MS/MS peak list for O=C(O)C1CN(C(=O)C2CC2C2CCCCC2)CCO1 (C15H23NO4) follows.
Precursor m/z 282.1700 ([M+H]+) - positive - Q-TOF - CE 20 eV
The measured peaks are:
85.0647:17 91.0546:32[C7H7+] 132.0651:51[C5H10NO3+] 133.1003:100[C10H13+] 140.0692:18[C7H10NO2+] 151.1124:59[C10H15O+] 282.1672:35[C15H24NO4+]
Ion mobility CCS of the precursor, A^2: 240.8
